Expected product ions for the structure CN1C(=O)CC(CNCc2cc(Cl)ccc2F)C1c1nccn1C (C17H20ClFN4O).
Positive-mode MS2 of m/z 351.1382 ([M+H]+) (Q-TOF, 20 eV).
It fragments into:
S [>30%]: 351.138 [C17H21ClFN4O+], 149.072 [C8H9N2O+]
M [5-30%]: 320.097 [C16H16ClFN3O+], 180.114 [C9H14N3O+], 172.033 [C8H8ClFN+], 83.061 [C4H7N2+]
W [<5%]: 121.077 [C7H9N2+]
